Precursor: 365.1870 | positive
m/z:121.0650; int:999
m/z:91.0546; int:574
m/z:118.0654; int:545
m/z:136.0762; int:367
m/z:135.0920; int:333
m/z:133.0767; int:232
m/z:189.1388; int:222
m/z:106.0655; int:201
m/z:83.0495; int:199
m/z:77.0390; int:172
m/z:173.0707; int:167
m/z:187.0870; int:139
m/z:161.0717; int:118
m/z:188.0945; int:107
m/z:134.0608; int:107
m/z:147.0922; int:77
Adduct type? [M+H]+. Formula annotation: C22H24N2O3. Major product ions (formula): 136.0762 C8H10NO+; 135.0920 C8H11N2+; 121.0650 C8H9O+; 118.0654 C8H8N+; 91.0546 C7H7+. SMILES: COc1cccc(CC(=O)N2CCc3ccc(NC(=O)C4(C)CC4)cc32)c1. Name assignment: N-{1-[2-(3-methoxyphenyl)acetyl]-2,3-dihydro-1H-indol-6-yl}-1-methylcyclopropane-1-carboxamide. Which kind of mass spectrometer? Bruker timsTOF Pro 2. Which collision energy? 60 eV. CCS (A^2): 197.4.
